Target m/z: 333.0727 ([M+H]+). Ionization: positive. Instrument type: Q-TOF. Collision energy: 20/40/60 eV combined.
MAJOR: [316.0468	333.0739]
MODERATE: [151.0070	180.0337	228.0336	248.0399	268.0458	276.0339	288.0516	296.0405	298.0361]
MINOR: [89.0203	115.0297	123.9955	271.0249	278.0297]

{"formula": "C13H12ClF3N4O", "smiles": "Cc1c(Cl)cnc(N2CC(C(N)=O)C(C(F)(F)F)C2)c1C#N"}
